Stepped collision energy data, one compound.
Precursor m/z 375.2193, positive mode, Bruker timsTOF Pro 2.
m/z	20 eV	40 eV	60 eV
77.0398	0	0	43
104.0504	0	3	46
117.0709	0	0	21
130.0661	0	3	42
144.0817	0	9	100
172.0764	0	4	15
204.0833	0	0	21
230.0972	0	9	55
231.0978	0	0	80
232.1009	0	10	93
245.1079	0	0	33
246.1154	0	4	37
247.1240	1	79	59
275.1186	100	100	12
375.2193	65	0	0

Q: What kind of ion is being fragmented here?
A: [M+H]+
Q: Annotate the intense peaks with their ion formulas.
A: 275.1186 C18H15N2O+; 247.1240 C17H15N2+; 246.1154 C17H14N2+; 245.1079 C17H13N2+; 232.1009 C16H12N2+; 230.0972 C17H12N+; 77.0398 C6H5+
Q: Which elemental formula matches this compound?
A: C23H26N4O
Q: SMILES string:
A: Cc1ccc(-c2nn(-c3ccccc3)cc2C(=O)N(C)C2CCNC2)c(C)c1
